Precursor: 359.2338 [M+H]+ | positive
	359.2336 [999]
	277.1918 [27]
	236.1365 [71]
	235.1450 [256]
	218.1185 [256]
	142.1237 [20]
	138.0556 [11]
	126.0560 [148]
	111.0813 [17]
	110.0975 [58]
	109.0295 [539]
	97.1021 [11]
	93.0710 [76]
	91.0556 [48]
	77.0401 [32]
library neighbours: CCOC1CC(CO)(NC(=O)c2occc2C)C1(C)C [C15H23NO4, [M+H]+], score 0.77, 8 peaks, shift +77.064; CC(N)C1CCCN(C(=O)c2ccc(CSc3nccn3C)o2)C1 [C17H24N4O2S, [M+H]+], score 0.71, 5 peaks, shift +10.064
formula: C21H30N2O3
fragments: 235.1450 C13H19N2O2+; 218.1185 C13H16NO2+; 126.0560 C6H8NO2+; 109.0295 C6H5O2+; 93.0710 C7H9+
smiles: CCC1(C)CC(C(=O)NC23CCCC2N(C(=O)c2cc(C)co2)CC3)C1
instrument: Bruker timsTOF Pro 2
collision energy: 20/40/60 eV combined
ccs: 194.0
